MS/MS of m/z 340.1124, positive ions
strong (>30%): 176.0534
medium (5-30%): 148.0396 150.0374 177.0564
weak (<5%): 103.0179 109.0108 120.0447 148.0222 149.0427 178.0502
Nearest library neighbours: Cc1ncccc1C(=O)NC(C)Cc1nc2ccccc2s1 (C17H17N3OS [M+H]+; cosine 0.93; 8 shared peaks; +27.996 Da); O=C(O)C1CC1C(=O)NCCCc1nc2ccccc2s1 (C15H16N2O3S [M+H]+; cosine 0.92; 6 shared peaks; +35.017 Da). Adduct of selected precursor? [M+H]+. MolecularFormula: C18H17N3O2S. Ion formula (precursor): C18H18N3O2S+. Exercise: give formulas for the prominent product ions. 176.0534 C10H10NS+, 150.0374 C8H8NS+, 148.0396 C8H6NO2+, 148.0222 C8H6NS+, 103.0179 C7H3O+. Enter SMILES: CC(Cc1nc2ccccc2s1)NC(=O)c1ccc(C(N)=O)cc1. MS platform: Bruker timsTOF Pro 2. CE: 40 eV. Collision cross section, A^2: 184.9.
